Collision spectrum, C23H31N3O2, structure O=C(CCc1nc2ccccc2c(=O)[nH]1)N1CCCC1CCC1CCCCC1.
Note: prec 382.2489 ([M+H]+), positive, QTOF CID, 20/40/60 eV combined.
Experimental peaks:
mz: [130.066, 132.046, 155.061, 173.072, 182.191, 201.067, 382.250]
abundance: [3, 3, 3, 64, 67, 100, 44]
